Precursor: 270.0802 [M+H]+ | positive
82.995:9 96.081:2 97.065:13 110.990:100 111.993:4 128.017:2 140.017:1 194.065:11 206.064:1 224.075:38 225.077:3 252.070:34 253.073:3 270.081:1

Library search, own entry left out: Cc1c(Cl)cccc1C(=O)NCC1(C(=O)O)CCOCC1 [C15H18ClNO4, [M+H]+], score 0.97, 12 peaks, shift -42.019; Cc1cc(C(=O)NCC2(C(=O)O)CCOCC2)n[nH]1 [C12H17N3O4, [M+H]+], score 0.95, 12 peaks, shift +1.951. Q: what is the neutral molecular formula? C12H15NO4S. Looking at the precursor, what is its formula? C12H16NO4S+. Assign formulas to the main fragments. 252.070 C12H14NO3S+, 224.075 C11H14NO2S+, 194.065 C10H12NOS+, 110.990 C5H3OS+, 97.065 C6H9O+, 82.995 C4H3S+. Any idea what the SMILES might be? O=C(NCC1(C(=O)O)CCOCC1)c1ccsc1. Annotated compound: 4-{[(thiophen-3-yl)formamido]methyl}oxane-4-carboxylic acid. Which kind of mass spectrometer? Bruker timsTOF Pro 2. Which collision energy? 20/40/60 eV combined.
